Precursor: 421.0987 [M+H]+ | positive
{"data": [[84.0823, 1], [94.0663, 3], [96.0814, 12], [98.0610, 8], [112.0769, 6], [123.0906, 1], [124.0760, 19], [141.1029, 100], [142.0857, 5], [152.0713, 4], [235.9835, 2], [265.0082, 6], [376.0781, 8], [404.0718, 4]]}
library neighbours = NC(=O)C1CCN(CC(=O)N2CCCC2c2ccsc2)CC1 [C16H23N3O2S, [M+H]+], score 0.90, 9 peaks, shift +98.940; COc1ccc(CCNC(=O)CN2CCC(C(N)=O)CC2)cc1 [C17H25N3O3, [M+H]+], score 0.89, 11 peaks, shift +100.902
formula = C17H21BrN6O2
precursor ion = C17H22BrN6O2+
fragments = 376.0781 C16H19BrN5O+; 141.1029 C7H13N2O+; 124.0760 C7H10NO+; 98.0610 C5H8NO+; 96.0814 C6H10N+
neutral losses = CH3NO (formamide (or NH3 + CO)) to 376.0781
smiles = NC(=O)C1CCN(CC(=O)NCc2nc(-c3ccc(Br)cc3)n[nH]2)CC1
instrument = Bruker timsTOF Pro 2
collision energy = 40 eV
ccs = 204.8
